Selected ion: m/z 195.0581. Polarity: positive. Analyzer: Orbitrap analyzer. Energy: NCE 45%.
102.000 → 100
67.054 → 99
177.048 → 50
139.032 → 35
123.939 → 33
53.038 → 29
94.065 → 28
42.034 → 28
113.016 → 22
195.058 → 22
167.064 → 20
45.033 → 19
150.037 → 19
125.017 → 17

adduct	[M+H-H2O]+
formula	C9H12N2O2S
precursor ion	C9H11N2OS+
fragments	177.048 C9H9N2S+; 167.064 C8H11N2S+; 139.032 C6H7N2S+; 113.016 C4H5N2S+; 94.065 C6H8N+; 67.054 C5H7+; 53.038 C4H5+; 42.034 C2H4N+
neutral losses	H2O (water) to 177.048; CO (carbon monoxide) to 167.064
rdbe	5
smiles	O=C(O)C1CCCN(c2nccs2)C1
